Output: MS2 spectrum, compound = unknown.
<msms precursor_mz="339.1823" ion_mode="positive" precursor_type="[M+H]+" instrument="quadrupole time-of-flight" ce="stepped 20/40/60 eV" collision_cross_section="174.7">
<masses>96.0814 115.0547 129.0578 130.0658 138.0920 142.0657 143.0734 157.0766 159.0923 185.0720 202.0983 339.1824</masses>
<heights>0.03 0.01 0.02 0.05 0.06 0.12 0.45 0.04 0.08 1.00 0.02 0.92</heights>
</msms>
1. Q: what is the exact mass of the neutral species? 338.1743
2. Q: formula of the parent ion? C19H23N4O2+
3. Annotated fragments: 185.0720 C11H9N2O+; 159.0923 C10H11N2+; 157.0766 C10H9N2+; 143.0734 C10H9N+; 142.0657 C10H8N+; 138.0920 C8H12NO+; 130.0658 C9H8N+; 96.0814 C6H10N+
4. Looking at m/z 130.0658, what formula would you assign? C9H8N+
5. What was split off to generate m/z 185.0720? C8H14N2O
6. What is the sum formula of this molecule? C19H22N4O2
7. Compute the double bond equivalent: 11
8. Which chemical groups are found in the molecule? urea, benzene ring, pyridine
9. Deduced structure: CCC(NC(=O)NCc1ccc2ncccc2c1)c1c(C)noc1C
